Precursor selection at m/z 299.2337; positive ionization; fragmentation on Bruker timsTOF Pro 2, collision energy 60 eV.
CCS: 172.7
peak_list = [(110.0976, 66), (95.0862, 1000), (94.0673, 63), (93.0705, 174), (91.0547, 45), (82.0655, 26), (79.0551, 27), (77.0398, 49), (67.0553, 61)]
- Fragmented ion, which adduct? [M+H]+
- Which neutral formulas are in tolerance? C16H30N2O3 (+2.6 ppm), C14H27FN6 (-5.7 ppm), C16H30F4 (-6.5 ppm), C9H27FN8O2 (+7.8 ppm), C11H28F2N6O (-9.5 ppm)
- Based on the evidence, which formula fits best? C16H30N2O3
- Write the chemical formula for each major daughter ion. 110.0976 C7H12N+, 95.0862 C7H11+, 93.0705 C7H9+, 77.0398 C6H5+, 67.0553 C5H7+
- The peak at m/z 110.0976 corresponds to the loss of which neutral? C9H19NO3
- Which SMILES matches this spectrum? COCCC1(C(=O)NCC2(O)CCN(C)CC2)CCCC1
